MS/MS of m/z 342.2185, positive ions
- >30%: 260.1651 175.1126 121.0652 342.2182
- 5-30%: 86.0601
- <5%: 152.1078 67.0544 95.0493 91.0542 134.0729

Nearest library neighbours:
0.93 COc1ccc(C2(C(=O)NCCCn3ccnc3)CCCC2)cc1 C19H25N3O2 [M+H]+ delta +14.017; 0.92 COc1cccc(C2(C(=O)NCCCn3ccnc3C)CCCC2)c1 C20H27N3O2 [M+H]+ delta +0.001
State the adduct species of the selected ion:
[M+H]+
Mass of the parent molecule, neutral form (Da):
341.2103
Formula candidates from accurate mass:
C11H29FN7O2P (+2.3 ppm), C20H27N3O2 (+2.6 ppm), C13H32FN5S2 (+8.5 ppm), C14H32ClN3O4 (+9.1 ppm), C13H32N3O5P (+9.6 ppm); 29 CHNOPSFCl formulas within 10 ppm
Molecular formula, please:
C20H27N3O2
Top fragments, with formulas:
260.1651 C16H22NO2+, 175.1126 C12H15O+, 121.0652 C8H9O+
SMILES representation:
COc1ccc(C2(C(=O)NCCCn3ccnc3C)CCCC2)cc1
Name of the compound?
1-(4-methoxyphenyl)-N-[3-(2-methyl-1H-imidazol-1-yl)propyl]cyclopentane-1-carboxamide
Which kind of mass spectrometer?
Bruker timsTOF Pro 2
Which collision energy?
stepped 20/40/60 eV
Collision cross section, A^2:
182.8
